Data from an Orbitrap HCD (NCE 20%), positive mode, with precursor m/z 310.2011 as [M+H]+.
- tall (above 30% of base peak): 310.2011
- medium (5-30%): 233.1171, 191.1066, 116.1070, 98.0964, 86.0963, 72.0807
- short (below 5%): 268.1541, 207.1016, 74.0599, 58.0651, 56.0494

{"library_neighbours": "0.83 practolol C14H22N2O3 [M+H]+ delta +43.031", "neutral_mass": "309.1940", "formula": "C17H27NO4", "precursor_ion": "C17H28NO4+", "class": "Benzenoids / Phenol esters", "smiles": "Cc1cc(OCC(O)CNC(C)C)c(C)c(C)c1OC(C)=O", "name": "Metipranolol"}
